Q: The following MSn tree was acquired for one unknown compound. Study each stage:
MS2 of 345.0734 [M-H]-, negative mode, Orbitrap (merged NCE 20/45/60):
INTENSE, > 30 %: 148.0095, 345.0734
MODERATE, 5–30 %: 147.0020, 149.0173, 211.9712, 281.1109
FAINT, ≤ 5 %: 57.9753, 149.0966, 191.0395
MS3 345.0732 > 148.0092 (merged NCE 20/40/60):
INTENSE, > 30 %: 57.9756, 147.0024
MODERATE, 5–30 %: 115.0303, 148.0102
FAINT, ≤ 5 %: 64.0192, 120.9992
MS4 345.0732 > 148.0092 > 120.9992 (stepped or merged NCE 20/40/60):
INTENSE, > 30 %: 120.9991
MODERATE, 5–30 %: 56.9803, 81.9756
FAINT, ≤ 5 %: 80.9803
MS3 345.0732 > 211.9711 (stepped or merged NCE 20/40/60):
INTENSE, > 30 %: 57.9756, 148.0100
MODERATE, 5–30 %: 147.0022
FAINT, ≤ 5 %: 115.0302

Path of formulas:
C17H17N2O2S2- -(C10H13O2S)-> C7H4N2S- -(CHN)-> C6H3NS-
C17H17N2O2S2- -(C10H13)-> C7H4N2O2S2-
Assigned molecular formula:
C17H18N2O2S2
SMILES:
Cc1cc(C)c(C)c(S(=O)(=O)Nc2ccc3ncsc3c2)c1C
